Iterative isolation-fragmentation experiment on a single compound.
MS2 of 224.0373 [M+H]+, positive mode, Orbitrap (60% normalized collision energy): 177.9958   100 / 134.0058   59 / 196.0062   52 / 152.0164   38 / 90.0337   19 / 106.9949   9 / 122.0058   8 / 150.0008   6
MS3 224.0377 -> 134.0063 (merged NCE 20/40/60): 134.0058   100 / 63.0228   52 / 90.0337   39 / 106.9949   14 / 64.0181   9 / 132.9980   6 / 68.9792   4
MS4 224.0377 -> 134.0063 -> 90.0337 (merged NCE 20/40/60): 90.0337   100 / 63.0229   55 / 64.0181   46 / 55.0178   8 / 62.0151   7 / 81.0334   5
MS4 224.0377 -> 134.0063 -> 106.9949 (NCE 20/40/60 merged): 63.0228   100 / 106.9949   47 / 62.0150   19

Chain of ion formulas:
C10H10NO3S+ -(C3H6O3)-> C7H4NS+ -(CS)-> C6H4N+
C10H10NO3S+ -(C3H6O3)-> C7H4NS+ -(CHN)-> C6H3S+
{"formula": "C10H9NO3S", "smiles": "CCOc1ccnc2sc(C(=O)O)cc12"}
